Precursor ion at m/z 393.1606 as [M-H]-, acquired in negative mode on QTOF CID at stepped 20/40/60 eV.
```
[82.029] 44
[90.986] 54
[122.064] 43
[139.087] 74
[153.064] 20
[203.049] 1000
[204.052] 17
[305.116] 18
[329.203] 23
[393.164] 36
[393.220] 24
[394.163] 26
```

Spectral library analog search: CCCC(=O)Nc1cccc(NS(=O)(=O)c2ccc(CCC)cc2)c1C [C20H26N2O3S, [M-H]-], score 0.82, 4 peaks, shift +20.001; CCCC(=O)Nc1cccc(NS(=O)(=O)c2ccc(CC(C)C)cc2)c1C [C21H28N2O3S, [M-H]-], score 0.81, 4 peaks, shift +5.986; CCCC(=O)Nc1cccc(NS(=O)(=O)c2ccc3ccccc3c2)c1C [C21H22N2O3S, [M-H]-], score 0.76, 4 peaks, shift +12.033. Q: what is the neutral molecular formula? C18H26N4O4S. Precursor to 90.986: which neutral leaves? C16H22N4O2. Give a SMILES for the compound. C(C)(C)(C)c1ccncc1CNC(=O)N1CC2(C1)C(C(N)=O)CCS2(=O)=O. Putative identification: N2-[(4-tert-butylpyridin-3-yl)methyl]-5,5-dioxo-5lambda6-thia-2-azaspiro[3.4]octane-2,8-dicarboxamide.
